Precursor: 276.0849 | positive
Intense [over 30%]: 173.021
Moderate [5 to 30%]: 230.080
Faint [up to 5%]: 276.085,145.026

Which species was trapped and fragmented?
[M+H]+
Q: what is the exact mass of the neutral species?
275.0769
From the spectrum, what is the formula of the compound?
C12H12F3NO3
Can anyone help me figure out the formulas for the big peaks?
230.080 C11H11F3NO+; 173.021 C8H4F3O+
Identify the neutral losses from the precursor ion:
CH2O2 (formic acid (or H2O + CO)) to 230.080
What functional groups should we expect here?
carboxylic acid, amide, benzene ring, trifluoromethyl
SMILES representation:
c1cc(C(F)(F)F)ccc1C(=O)N(C)C(C)C(=O)O
Name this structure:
2-{N-methyl-1-[4-(trifluoromethyl)phenyl]formamido}propanoic acid
Instrument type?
Bruker timsTOF Pro 2
Collision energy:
20 eV
